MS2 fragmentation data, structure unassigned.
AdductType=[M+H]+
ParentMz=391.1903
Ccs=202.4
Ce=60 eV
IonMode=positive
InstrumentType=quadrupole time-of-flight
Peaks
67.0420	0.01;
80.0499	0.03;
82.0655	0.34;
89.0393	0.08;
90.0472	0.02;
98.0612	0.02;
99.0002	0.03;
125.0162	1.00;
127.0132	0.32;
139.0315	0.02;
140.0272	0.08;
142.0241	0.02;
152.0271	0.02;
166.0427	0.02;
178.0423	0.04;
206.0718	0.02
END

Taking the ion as [M+H]+, the neutral mass is 391.1903 - 1.0073 = 390.1830 Da.
101 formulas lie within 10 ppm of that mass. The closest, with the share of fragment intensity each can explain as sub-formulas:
C15H24F2N6O4 +0.8 ppm, 99%
C20H27ClN4O2 +2.0 ppm, 99%
C18H26N6O2S -2.0 ppm, 99%
C19H27N4O3P +2.4 ppm, 99%
On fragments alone C20H27ClN4O2 and C15H24F2N6O4 are a draw. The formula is C20H27ClN4O2 (+2.0 ppm, RDBE 9).
Key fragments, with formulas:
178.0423 C10H9ClN+, loss of C10H19N3O2
140.0272 C7H7ClN+, loss of C13H21N3O2
125.0162 C7H6Cl+, loss of C13H22N4O2; chlorobenzyl
89.0393 C7H5+, loss of C13H23ClN4O2
82.0655 C5H8N+, loss of C15H20ClN3O2
Possible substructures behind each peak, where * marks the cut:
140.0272 *N(*)Cc1ccc(Cl)cc1
125.0162 *Cc1ccc(Cl)cc1
89.0393 *Cc1ccc(*)cc1
82.0655 *C1CCN(*)CC1
The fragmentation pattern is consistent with Cc1nn(C)c(C)c1OCC(=O)NC1CCN(Cc2ccc(Cl)cc2)CC1, formula C20H27ClN4O2.
